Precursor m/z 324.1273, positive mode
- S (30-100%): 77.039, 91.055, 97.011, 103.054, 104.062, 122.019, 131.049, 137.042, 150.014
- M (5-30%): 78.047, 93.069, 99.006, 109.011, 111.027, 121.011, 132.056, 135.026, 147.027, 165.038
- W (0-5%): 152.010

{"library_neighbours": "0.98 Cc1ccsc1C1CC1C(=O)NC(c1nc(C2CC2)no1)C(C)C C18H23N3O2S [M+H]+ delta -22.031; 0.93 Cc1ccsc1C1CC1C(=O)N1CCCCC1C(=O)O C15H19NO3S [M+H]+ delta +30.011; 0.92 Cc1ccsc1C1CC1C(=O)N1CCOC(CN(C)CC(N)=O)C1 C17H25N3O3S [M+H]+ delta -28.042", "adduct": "[M+H]+", "formula": "C16H21NO4S", "fragments": "150.014 C8H6OS+; 122.019 C7H6S+; 97.011 C5H5S+", "smiles": "Cc1ccsc1C1CC1C(=O)N(CC(=O)O)C1CCOCC1", "instrument": "Bruker timsTOF Pro 2", "collision_energy": "60 eV", "ccs": "173.2"}
